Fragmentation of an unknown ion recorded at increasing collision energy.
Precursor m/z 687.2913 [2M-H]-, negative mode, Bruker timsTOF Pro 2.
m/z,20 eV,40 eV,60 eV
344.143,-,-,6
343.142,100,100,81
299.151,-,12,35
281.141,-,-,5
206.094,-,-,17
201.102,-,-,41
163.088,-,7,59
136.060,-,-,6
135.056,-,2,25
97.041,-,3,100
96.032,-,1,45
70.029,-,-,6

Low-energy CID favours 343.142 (C17H19N4O4-), whereas high-energy CID favours 97.041 (C4H5N2O-).
Elemental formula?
C17H20N4O4
Can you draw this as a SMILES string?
CCc1nc(C2(NC(=O)c3ccc(C(=O)O)c(C)n3)CCCC2)no1
